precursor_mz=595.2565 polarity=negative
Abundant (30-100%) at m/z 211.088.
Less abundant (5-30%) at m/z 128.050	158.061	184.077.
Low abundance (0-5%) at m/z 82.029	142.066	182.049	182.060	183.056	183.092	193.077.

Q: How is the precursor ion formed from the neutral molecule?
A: [2M-H]-
Q: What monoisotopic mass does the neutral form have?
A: 298.1317
Q: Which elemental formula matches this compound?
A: C17H18N2O3
Q: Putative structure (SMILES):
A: C1CC1N(CC(C)C(=O)O)C(=O)c1ccc2ncccc2c1
Q: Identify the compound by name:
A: 3-[N-cyclopropyl-1-(quinolin-6-yl)formamido]-2-methylpropanoic acid
Q: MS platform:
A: Bruker timsTOF Pro 2
Q: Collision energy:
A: 60 eV
Q: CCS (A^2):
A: 230.5
